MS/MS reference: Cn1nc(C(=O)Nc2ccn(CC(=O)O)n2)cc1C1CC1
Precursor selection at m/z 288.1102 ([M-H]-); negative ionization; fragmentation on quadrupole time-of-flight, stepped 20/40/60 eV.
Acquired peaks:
121.0769,14;164.0831,100;228.0886,6;229.0975,11;242.1044,4;244.1209,23;288.1114,14
